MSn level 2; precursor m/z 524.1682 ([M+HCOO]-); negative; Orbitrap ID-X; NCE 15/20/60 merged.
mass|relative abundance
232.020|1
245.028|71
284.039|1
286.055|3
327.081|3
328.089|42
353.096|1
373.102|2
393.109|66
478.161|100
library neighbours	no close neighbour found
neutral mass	479.1700
candidate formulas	C23H25ClF3N5O (+0.1 ppm), C13H25F4N9O4S (+2.8 ppm), C12H27ClF5N7O5 (+3.7 ppm); 135 CHNOPSFCl formulas within 5 ppm
formula	C23H25ClF3N5O
fragments	478.161 C23H24ClF3N5O-
neutral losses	CH2O2 (formic acid from the adduct) to 478.161
name	NVS-PAK1-1
smiles	CC(C)NC(=O)N1CCC(N=C2Nc3cc(F)ccc3N(CC(F)F)c3ccc(Cl)cc32)C1
